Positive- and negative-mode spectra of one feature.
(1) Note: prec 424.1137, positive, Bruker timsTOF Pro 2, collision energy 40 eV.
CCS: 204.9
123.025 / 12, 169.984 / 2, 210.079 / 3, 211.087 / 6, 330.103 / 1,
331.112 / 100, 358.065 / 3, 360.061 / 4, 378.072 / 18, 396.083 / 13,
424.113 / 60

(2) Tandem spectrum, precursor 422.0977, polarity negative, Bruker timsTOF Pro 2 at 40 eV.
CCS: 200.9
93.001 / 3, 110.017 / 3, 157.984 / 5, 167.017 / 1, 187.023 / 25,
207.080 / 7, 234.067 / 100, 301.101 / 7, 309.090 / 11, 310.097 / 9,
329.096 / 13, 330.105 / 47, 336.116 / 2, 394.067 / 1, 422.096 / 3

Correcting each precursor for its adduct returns 423.1064 from 424.1137 as [M+H]+, 423.1050 from 422.0977 as [M-H]-.
Suggest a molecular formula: C22H18FN3O3S. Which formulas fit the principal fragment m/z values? from the [M-H]- precursor, 330.105 C20H13FN3O-; 310.097 C20H12N3O-; 234.067 C14H8N3O-. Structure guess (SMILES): CCS(=O)(=O)c1ccc(F)c(C(=O)Nc2ccc(-c3nc4ccccc4[nH]3)cc2)c1. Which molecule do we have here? N-[4-(1H-1,3-benzodiazol-2-yl)phenyl]-5-(ethanesulfonyl)-2-fluorobenzamide.
